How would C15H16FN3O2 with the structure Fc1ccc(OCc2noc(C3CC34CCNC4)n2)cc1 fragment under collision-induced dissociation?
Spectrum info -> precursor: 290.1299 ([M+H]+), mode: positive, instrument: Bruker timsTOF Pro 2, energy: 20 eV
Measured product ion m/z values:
peak_mz|I(rel)
70.066|68
82.066|48
96.081|35
112.076|38
122.041|29
124.076|224
125.041|88
141.103|52
150.036|189
167.062|1000
168.057|109
179.062|39
221.073|459
261.104|136
290.130|843
Ion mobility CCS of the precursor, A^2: 159.7
